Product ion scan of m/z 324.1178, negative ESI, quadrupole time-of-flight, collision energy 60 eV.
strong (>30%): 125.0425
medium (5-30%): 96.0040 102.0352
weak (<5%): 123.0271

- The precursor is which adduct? [M-H]-
- Molecule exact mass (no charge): 325.1249
- Candidate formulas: C18H19N3OS (+0.6 ppm), C9H19F4N3O5 (-3.1 ppm), C11H16FN9S (+5.3 ppm); 46 CHNOPSFCl formulas within 10 ppm
- Elemental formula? C18H19N3OS
- Which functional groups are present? amide, nitrile, benzene ring, thiazole
- What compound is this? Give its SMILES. c1nc(C2CCCC2)c(C(=O)NC(C)c2ccc(C#N)cc2)s1
